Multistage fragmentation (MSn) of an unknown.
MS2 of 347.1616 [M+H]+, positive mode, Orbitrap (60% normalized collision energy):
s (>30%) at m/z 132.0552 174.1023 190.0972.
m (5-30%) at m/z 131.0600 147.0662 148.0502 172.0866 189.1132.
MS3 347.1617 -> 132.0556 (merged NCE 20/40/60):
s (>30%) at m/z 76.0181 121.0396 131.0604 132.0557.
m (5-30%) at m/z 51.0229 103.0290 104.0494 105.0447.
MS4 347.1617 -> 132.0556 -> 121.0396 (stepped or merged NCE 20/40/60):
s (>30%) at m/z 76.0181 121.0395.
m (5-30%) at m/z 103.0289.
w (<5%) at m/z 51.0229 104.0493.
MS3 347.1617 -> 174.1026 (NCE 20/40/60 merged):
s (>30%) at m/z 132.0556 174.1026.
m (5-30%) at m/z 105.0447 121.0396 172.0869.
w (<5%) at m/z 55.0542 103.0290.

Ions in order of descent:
C19H19N6O+ -(C12H13N3O)-> C7H6N3+
Question: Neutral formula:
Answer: C19H18N6O
Question: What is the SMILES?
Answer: c1cnc2[nH]cc(Cc3nc(-c4ccnc(N5CCCC5)c4)no3)c2c1
